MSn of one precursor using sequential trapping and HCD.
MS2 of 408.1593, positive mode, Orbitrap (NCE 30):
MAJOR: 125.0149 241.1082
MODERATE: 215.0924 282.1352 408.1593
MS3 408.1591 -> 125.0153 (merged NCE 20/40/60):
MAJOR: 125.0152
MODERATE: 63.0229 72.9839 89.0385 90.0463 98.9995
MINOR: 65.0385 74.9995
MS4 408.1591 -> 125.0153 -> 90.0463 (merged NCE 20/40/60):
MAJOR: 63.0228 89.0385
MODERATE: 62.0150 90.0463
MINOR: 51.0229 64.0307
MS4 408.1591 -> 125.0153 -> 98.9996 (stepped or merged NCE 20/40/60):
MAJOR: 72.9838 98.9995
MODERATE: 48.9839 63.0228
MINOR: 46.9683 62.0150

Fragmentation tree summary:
C22H23ClN5O+ -(C15H17N5O)-> C7H6Cl+ -(Cl)-> C7H6+
C22H23ClN5O+ -(C15H17N5O)-> C7H6Cl+ -(C2H2)-> C5H4Cl+
State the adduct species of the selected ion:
[M+H]+
Which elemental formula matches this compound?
C22H22ClN5O
Please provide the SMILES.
Cc1cc(C)c2c(n1)oc1c(N3CCN(Cc4ccc(Cl)cc4)CC3)ncnc12
